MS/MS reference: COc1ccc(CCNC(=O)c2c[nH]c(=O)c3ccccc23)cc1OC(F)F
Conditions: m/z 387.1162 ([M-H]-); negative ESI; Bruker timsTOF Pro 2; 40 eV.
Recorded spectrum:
- Weak: 143.038 [C9H5NO-], 192.065, 322.095 [C18H14N2O4-], 387.116 [C20H17F2N2O4-]
- Medium: 187.052 [C10H7N2O2-], 337.121 [C19H17N2O4-]
- Strong: 144.046 [C9H6NO-], 199.052 [C11H7N2O2-]
